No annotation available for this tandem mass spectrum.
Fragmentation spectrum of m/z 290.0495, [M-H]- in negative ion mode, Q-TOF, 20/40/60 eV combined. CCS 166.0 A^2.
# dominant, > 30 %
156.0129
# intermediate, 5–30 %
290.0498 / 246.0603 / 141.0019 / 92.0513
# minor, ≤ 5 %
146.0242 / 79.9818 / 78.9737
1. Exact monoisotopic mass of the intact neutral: 291.0565
2. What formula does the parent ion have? C14H12NO4S-
3. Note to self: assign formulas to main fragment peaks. 246.0603 C13H12NO2S-; 156.0129 C6H6NO2S-; 141.0019 C6H5O2S-
4. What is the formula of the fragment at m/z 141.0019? C6H5O2S-
5. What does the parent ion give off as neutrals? CO2 (carbon dioxide) to 246.0603
6. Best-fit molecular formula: C14H13NO4S
7. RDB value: 9
8. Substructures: carboxylic acid; sulfonamide; benzene ring
9. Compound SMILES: O=C(O)c1ccc(CNS(=O)(=O)c2ccccc2)cc1
